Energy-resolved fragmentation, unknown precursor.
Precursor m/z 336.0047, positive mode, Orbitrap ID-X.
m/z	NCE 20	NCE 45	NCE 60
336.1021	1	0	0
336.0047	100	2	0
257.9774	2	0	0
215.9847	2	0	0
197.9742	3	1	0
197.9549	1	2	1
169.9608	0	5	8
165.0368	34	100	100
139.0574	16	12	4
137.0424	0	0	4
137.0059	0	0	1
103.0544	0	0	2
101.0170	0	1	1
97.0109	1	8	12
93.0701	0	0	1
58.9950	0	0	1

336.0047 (C15H15BrNOS+) rules the low-energy spectrum, and 165.0368 (C9H9OS+) rules the high-energy one.
What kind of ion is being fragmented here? [M+H]+. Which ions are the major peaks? 165.0368 C9H9OS+; 139.0574 C8H11S+; 97.0109 C5H5S+. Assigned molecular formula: C15H14BrNOS. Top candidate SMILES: O=C(Nc1ccc(Br)cc1)c1cc2c(s1)CCCC2. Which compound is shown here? N-(4-bromophenyl)-4,5,6,7-tetrahydro-1-benzothiophene-2-carboxamide.
